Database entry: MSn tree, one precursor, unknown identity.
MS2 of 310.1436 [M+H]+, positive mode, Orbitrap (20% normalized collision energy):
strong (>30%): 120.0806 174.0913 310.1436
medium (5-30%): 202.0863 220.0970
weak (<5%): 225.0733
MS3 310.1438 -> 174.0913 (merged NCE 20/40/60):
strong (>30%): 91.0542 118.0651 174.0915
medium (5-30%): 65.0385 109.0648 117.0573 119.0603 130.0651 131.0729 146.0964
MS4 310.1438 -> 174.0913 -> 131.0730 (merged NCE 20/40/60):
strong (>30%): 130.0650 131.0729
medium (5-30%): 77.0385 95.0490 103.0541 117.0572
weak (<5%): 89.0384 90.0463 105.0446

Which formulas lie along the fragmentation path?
C19H20NO3+ -(C8H8O2)-> C11H12NO+ -(C2H3O)-> C9H9N+
formula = C19H19NO3
smiles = Cc1ccc(OC(=O)C2CC(=O)N(c3ccc(C)cc3)C2)cc1
name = 4-methylphenyl 1-(4-methylphenyl)-5-oxopyrrolidine-3-carboxylate
